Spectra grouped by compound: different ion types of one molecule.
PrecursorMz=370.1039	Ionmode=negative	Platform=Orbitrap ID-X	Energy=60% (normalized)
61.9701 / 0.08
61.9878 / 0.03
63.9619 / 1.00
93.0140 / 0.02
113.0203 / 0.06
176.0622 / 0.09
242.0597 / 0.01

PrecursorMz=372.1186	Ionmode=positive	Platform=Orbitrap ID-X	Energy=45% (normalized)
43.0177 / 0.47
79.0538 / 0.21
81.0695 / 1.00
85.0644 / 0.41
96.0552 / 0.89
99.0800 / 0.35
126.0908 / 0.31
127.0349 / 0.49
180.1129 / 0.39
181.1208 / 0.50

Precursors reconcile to 371.1112 from 370.1039 as [M-H]-, 371.1113 from 372.1186 as [M+H]+.
formula: C16H19F2N3O3S
fragments: from the [M-H]- precursor, 113.0203 C6H3F2-; 63.9619 O2S-; 61.9701 NOS-
smiles: O=S(=O)(Cc1cc(F)ccc1F)Nc1cnn(CC2CCCCO2)c1
